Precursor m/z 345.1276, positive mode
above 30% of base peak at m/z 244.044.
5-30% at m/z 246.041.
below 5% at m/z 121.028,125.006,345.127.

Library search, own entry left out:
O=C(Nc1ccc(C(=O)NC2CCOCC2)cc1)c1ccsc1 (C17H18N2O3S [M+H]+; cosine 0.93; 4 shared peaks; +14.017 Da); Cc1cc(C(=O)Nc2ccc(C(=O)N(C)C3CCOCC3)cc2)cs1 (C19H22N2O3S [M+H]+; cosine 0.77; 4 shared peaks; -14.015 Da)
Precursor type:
[M+H]+
What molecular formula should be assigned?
C18H20N2O3S
Annotate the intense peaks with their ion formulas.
244.044 C13H10NO2S+; 125.006 C6H5OS+
Which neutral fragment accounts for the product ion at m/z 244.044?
C5H11NO
Functional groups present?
amide, benzene ring, thiophene
In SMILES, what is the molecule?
Cc1cscc1C(=O)Nc1ccc(C(=O)NC2CCOCC2)cc1
Instrument:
Bruker timsTOF Pro 2
CE:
20 eV
CCS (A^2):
192.3
